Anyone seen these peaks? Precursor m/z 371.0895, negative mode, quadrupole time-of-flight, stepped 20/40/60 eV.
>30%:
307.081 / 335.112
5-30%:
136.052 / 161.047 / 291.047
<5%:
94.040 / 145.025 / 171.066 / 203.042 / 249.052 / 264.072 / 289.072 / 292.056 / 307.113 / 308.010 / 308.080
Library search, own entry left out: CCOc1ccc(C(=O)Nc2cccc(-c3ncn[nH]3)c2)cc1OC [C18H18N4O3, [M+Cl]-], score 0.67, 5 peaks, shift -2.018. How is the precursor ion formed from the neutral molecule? [M+Cl]-. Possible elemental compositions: C16H15F3N4O (+0.9 ppm), C8H19F3N6O3S (+2.8 ppm), C12H22FN4O2PS (+4.7 ppm), C13H19F3N4OS (-9.1 ppm); 72 CHNOPSFCl formulas within 10 ppm. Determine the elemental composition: C16H15F3N4O. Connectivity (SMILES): Nc1ncncc1C(=O)NC1(c2cccc(C(F)(F)F)c2)CCC1. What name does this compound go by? 4-amino-N-{1-[3-(trifluoromethyl)phenyl]cyclobutyl}pyrimidine-5-carboxamide.
